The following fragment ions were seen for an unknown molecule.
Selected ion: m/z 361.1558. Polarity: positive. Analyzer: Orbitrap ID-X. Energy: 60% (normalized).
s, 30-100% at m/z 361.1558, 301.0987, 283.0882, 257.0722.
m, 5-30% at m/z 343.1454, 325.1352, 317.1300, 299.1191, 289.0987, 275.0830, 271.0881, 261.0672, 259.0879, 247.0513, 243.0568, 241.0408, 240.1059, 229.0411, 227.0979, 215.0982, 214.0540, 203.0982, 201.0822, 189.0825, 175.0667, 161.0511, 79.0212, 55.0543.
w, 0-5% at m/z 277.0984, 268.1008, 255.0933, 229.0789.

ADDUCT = [M+H]+
FORMULA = C19H21FN2O4
CLASS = Quinolines and derivatives / Quinoline carboxylic acids
NAME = nadifloxacin
SMILES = c12c3c(N4CCC(O)CC4)c(F)cc1c(=O)c(C(=O)O)cn2C(C)CC3
